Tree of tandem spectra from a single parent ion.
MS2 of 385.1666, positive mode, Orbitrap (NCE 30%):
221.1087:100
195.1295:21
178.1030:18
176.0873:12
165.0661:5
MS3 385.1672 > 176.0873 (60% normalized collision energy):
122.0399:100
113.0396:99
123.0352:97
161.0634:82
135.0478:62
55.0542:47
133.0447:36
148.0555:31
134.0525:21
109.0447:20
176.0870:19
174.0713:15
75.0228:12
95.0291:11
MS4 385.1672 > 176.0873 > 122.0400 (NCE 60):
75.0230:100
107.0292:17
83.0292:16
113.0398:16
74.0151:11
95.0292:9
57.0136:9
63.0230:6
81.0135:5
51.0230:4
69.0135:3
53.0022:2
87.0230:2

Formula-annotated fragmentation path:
C20H22FN4O3+ -(C9H11N3O3)-> C11H11FN+ -(C4H6)-> C7H5FN+
adduct	[M+H]+
formula	C20H21FN4O3
name	1-{[1-(4-fluorophenyl)pyrrolidin-3-yl]methyl}-3-(3-methyl-2-oxo-2,3-dihydro-1,3-benzoxazol-6-yl)urea
smiles	Cn1c(=O)oc2cc(NC(=O)NCC3CCN(c4ccc(F)cc4)C3)ccc21
